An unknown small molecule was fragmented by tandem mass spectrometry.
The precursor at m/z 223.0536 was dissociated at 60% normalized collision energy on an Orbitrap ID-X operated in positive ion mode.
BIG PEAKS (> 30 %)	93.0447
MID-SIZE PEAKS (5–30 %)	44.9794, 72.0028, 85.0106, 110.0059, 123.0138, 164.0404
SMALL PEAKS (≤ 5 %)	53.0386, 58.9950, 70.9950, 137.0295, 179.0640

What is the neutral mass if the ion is [M+H]+? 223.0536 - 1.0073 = 222.0463 Da.
Accurate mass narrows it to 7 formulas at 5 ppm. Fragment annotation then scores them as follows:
C10H10N2O2S +0.1 ppm, 100%
C8H4F2N6 -1.0 ppm, 53%
C9H12ClFO3 +1.9 ppm, 15%
C5H11ClN6S +4.0 ppm, 79%
C10H10N2O2S accounts for m/z 164.0404 as C8H8N2S+, something the runner-up C5H11ClN6S cannot do.
The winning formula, C10H10N2O2S, shows a +0.1 ppm deviation and RDBE 7.
Here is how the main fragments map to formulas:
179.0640 C9H11N2S+, loss of carbon dioxide (CO2)
164.0404 C8H8N2S+, loss of C2H3O2
123.0138 C6H5NS+, loss of C4H6NO2
110.0059 C5H4NS+, loss of C5H7NO2
What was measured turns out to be CCc1nc(-n2cccc2)sc1C(=O)O, i.e. C10H10N2O2S.
